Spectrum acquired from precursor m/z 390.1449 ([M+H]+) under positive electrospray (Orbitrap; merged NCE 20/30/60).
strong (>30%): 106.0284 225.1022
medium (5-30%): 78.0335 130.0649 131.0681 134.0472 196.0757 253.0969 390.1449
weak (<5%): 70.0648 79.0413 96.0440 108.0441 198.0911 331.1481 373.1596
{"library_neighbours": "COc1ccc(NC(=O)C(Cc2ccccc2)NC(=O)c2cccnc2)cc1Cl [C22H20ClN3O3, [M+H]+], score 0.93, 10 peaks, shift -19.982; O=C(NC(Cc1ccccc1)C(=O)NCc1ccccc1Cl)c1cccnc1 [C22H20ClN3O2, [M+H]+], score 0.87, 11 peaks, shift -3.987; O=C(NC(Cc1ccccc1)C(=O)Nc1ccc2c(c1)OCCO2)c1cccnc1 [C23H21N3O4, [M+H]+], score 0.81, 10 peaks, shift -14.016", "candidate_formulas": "C22H19N3O4 (+0.2 ppm), C16H28N3O2PS2 (+4.0 ppm), C15H21F6N3S (+4.1 ppm); 60 CHNOPSFCl formulas within 5 ppm", "formula": "C22H19N3O4", "precursor_ion": "C22H20N3O4+", "fragments": "253.0969 C15H13N2O2+; 225.1022 C14H13N2O+; 134.0472 C7H6N2O+; 106.0284 C6H4NO+; 78.0335 C5H4N+", "rdbe": "15", "groups": "amide; benzene ring; pyridine", "smiles": "O=C(NC(Cc1ccccc1)C(=O)Nc1ccc2c(c1)OCO2)c1cccnc1"}
